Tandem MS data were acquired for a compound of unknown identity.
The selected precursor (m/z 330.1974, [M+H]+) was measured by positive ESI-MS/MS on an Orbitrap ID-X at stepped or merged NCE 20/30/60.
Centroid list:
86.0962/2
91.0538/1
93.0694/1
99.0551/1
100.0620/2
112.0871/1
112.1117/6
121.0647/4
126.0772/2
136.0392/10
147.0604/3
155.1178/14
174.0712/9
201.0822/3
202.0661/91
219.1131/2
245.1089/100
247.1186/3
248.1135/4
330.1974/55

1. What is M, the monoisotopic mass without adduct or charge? 329.1903
2. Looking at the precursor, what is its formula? C19H25FN3O+
3. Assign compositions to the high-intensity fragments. 245.1089 C14H14FN2O+, 202.0661 C12H9FNO+, 174.0712 C11H9FN+, 155.1178 C8H15N2O+, 112.1117 C7H14N+
4. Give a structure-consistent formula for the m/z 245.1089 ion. C14H14FN2O+
5. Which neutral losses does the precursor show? C5H11N (piperidine) to 245.1089
6. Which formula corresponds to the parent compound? C19H24FN3O
7. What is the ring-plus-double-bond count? 9
8. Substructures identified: amide, tertiary amine, benzene ring, piperidine, aryl fluoride
9. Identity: 4-(4-FLUOROPHENYL)-1-METHYL-N-[2-(PIPERIDIN-1-YL)ETHYL]-1H-PYRROLE-2-CARBOXAMIDE
10. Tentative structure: Cn1cc(-c2ccc(F)cc2)cc1C(=O)NCCN1CCCCC1
